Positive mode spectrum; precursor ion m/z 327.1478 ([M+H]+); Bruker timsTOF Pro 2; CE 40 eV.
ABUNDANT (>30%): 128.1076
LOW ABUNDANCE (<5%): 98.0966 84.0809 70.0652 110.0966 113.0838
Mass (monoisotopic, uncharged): 326.1397. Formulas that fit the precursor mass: C12H24FN2O5P (-0.5 ppm), C16H23ClN2O3 (+2.5 ppm), C15H23N2O4P (+3.0 ppm), C14H19F5N2O (-3.8 ppm); 45 CHNOPSFCl formulas within 10 ppm. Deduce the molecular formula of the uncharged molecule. C16H23ClN2O3. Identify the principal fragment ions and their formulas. 128.1076 C7H14NO+, 98.0966 C6H12N+. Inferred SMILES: COc1cc(Cl)c(C)cc1NC(=O)C(C)N1CCOC(C)C1.
